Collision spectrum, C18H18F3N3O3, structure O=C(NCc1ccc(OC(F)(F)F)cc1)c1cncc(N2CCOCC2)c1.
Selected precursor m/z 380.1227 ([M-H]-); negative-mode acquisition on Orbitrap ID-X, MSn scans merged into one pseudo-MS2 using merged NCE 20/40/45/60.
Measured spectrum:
94.0298	100
380.1228	80	C18H17F3N3O3-
84.9902	18	CF3O-
66.0349	12	C4H4N-
163.0874	6	C9H11N2O-
155.0280	4
135.0058	3
